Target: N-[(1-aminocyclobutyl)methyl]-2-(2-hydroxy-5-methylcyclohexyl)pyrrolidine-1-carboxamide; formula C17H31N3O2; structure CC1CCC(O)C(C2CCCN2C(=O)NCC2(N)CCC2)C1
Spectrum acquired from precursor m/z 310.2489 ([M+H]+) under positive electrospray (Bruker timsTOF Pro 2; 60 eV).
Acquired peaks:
mz,intensity
70.0655,100
166.1595,58
93.0703,43
81.0703,37
67.0546,36
95.0860,32
79.0545,31
107.0859,31
91.0549,25
114.0554,23
77.0389,21
84.0811,19
